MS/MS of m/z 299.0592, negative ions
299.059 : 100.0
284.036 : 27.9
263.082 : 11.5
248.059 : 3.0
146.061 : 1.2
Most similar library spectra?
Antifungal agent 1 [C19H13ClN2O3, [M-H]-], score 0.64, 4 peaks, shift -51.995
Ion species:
[M-H]-
Formula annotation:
C16H13ClN2O2
Give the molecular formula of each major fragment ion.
284.036 C15H9ClN2O2-; 263.082 C16H11N2O2-
Structural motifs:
amide; methoxy; benzene ring; indole; aryl chloride
Report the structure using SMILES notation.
COc1ccc2[nH]c(C(=O)Nc3ccccc3Cl)cc2c1
MS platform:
Orbitrap ID-X
Collision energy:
NCE 20
